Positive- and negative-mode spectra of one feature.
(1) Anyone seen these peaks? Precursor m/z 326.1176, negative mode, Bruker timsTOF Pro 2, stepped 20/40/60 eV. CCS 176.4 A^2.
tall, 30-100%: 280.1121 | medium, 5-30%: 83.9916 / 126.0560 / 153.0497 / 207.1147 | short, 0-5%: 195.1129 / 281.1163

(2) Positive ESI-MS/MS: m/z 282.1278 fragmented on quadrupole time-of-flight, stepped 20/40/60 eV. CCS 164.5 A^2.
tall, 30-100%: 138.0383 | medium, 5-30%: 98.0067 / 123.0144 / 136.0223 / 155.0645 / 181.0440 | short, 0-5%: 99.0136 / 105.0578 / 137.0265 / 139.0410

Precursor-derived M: 281.1194 from 326.1176 as [M+HCOO]-; 281.1205 from 282.1278 as [M+H]+.
{"formula": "C13H19N3O2S", "fragments": "from the [M+H]+ precursor, 181.0440 C8H9N2OS+; 155.0645 C7H11N2S+; 138.0383 C7H8NS+; 136.0223 C7H6NS+; 123.0144 C6H5NS+", "smiles": "C(NC(=O)NC(c1nccs1)C1CC1)C1(CO)CC1"}
